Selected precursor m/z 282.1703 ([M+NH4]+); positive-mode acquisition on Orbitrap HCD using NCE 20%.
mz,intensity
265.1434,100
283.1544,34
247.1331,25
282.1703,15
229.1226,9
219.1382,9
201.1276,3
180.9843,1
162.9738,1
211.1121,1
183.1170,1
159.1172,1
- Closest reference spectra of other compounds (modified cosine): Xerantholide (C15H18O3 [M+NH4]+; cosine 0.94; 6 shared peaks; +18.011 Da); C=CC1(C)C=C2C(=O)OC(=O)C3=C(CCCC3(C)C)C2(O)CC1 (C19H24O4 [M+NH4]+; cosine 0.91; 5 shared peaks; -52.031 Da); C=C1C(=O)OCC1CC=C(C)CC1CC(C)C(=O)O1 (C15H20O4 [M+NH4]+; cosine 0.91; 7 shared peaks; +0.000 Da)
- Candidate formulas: C15H20O4 (+1.2 ppm), C8H20N6O2S (-1.4 ppm), C13H22F2OS (+2.0 ppm), C16H16N4 (-3.9 ppm), C10H21ClN4O2 (+4.4 ppm); 7 CHNOPSFCl formulas within 5 ppm
- Anyone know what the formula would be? C15H20O4
- Annotate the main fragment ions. 265.1434 C15H21O4+, 247.1331 C15H19O3+, 229.1226 C15H17O2+, 219.1382 C14H19O2+, 201.1276 C14H17O+
- Origin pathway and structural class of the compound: Terpenoids / Sesquiterpenoids / Pseudoguaiane sesquiterpenoids
- What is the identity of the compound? Ambrosic acid
- Annotated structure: C=C(C(=O)O)C1CC2(C)C(=O)CCC23OC1CC3C
- Genus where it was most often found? Ambrosia
